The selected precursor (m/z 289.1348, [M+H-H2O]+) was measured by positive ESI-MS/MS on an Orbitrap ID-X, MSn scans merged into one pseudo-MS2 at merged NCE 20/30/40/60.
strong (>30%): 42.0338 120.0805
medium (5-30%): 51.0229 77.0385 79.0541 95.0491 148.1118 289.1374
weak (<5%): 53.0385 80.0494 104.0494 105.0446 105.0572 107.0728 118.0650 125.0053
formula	C16H19FN2O3
diagnostic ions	77.0385 = phenyl
smiles	Cn1cccc1C(O)CCNC(=O)COc1ccccc1F
